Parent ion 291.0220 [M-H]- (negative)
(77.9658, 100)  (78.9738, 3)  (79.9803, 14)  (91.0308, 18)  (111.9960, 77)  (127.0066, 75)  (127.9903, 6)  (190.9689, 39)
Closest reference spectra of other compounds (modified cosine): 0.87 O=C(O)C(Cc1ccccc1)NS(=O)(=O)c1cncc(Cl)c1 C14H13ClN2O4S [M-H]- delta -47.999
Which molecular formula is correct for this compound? C10H13ClN2O4S
Interpreted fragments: 190.9689 C5H4ClN2O2S-; 111.9960 C5H3ClN-; 79.9803 H2NO2S-; 78.9738 HNO2S-; 77.9658 NO2S-
Compute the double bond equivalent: 5
Please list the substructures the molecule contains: carboxylic acid; sulfonamide; pyridine; aryl chloride
Compound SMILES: CCCC(NS(=O)(=O)c1cncc(Cl)c1)C(=O)O
Instrument: Bruker timsTOF Pro 2
CE: 60 eV
CCS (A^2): 157.4
